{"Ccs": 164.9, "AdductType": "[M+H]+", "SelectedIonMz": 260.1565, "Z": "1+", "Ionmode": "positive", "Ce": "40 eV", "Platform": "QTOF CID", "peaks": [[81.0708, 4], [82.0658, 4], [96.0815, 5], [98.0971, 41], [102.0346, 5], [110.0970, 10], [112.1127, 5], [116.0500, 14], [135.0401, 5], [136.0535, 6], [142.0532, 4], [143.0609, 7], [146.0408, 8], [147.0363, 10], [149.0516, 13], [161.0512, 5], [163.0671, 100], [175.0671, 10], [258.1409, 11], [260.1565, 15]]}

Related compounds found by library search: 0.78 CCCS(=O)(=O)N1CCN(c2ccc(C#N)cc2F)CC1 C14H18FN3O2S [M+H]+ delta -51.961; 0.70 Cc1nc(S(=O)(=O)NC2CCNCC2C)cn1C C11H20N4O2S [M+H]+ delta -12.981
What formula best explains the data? C15H18FN3
Annotated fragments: 175.0671 C10H8FN2+, 163.0671 C9H8FN2+, 149.0516 C8H6FN2+, 116.0500 C8H6N+, 98.0971 C6H12N+
SMILES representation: N#Cc1ccc(N2CCN3CCCCC3C2)c(F)c1
